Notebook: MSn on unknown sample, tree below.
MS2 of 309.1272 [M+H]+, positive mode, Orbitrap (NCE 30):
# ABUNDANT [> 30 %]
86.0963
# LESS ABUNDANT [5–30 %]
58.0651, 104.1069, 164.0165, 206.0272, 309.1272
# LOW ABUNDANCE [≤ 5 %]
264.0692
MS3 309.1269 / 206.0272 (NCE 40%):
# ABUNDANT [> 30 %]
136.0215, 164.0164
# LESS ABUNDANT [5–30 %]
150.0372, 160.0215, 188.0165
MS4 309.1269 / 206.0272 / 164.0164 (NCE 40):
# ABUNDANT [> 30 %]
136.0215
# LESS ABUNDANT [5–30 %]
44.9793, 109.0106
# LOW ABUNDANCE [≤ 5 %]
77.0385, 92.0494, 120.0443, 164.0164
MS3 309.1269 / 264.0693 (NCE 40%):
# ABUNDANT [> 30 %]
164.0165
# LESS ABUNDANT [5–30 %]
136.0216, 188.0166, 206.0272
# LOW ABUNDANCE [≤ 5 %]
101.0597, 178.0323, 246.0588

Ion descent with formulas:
C15H21N2O3S+, minus C5H13NO gives C10H8NO2S+, minus C2H2O gives C8H6NOS+
C15H21N2O3S+, minus C2H7N gives C13H14NO3S+
- Molecular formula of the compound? C15H20N2O3S
- Give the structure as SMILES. CN(C)CCCOC(=O)CC1Sc2ccccc2NC1=O
